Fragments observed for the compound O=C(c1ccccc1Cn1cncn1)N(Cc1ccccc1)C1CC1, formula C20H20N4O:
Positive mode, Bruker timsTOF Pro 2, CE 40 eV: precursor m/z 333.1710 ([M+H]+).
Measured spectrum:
264.1384 5 C18H18NO+
195.0808 3 C14H11O+
186.0668 12 C10H8N3O+
159.0558 7
146.0612 2 C9H8NO+
134.0602 2 C8H8NO+
131.0864 4 C10H11+
91.0548 100 C7H7+
Ion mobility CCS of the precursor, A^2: 178.7
